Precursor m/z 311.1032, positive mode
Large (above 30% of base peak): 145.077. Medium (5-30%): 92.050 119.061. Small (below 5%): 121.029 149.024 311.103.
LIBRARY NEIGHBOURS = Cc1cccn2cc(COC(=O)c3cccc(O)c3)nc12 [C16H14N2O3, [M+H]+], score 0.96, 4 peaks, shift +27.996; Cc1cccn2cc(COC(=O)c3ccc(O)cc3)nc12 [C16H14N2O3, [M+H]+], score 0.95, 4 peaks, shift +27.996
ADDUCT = [M+H]+
CANDIDATE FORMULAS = C11H20Cl2N4O2 (-1.3 ppm), C17H14N2O4 (+1.8 ppm), C9H18N4O6S (+3.9 ppm), C13H18F3O3P (+4.4 ppm); 59 CHNOPSFCl formulas within 10 ppm
FORMULA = C17H14N2O4
SMILES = Cc1ccc2nc(COC(=O)c3ccc4c(c3)OCO4)cn2c1
NAME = {6-methylimidazo[1,2-a]pyridin-2-yl}methyl 1,3-dioxaindane-5-carboxylate
INSTRUMENT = Bruker timsTOF Pro 2
COLLISION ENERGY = stepped 20/40/60 eV
CCS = 174.7
